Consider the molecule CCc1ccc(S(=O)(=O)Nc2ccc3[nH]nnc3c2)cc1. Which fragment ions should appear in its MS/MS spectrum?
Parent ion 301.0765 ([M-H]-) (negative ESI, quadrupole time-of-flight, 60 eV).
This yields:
63.963=24;
105.071=100;
106.042=4;
121.065=24;
169.033=78
Ion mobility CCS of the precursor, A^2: 171.4
